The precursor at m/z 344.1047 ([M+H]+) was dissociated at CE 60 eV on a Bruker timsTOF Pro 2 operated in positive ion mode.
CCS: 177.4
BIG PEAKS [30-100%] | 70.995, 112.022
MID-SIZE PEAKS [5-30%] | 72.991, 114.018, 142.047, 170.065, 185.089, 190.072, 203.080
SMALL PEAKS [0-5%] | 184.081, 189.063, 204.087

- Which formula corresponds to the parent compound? C15H16F3N3OS
- Output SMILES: Cc1nc(CC(=O)Nc2ccc(N(C)C)cc2C(F)(F)F)cs1
